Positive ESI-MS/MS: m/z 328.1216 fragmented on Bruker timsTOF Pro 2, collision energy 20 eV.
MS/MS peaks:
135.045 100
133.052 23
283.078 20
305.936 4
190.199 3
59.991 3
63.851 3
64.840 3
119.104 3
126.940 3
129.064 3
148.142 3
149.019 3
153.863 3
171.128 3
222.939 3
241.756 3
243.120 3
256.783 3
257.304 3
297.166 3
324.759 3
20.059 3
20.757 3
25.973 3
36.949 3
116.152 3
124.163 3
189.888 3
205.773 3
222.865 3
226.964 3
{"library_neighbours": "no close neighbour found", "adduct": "[M+H]+", "formula": "C15H21NO5S", "fragments": "135.045 C8H7O2+, 133.052 C8H7NO+", "smiles": "O=C(O)c1cccc(CNS(=O)(=O)CCC2CCOCC2)c1"}
